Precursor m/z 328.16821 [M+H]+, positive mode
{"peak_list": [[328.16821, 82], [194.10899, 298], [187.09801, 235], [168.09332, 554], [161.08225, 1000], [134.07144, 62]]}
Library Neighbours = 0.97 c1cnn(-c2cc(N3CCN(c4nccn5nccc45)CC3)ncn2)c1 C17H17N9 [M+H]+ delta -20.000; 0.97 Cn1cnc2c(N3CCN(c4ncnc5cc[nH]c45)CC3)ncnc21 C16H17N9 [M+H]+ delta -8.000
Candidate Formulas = C16H18FN7 (+0.5 ppm), C12H23F2N3O5 (+1.1 ppm), C15H22F5NO (-3.7 ppm), C15H22FN3O4 (+4.6 ppm); 16 CHNOPSFCl formulas within 5 ppm
Formula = C16H18FN7
Precursor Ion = C16H19FN7+
Fragments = 194.10899 C10H13FN3+; 168.09332 C8H11FN3+; 161.08225 C8H9N4+
Smiles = CCc1ncnc(N2CCN(c3ncnc4cc[nH]c34)CC2)c1F
Instrument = Orbitrap ID-X
Collision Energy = 45% (normalized)
